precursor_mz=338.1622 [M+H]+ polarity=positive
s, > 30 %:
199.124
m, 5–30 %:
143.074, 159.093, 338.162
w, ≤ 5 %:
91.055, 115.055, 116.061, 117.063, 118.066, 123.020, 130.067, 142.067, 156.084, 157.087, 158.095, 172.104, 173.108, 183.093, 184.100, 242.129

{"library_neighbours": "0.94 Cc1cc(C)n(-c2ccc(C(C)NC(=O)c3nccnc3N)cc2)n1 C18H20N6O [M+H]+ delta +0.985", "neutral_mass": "337.1539", "candidate_formulas": "C18H19N5O2 (+3.1 ppm), C15H23ClF3N3 (+4.9 ppm), C11H24FN7S2 (+9.1 ppm); 35 CHNOPSFCl formulas within 10 ppm", "formula": "C18H19N5O2", "precursor_ion": "C18H20N5O2+", "smiles": "c1cc(C(C)NC(=O)c2c[nH]c(=O)cn2)ccc1-n1nc(C)cc1C", "instrument": "Bruker timsTOF Pro 2", "collision_energy": "20/40/60 eV combined", "ccs": "191.6"}
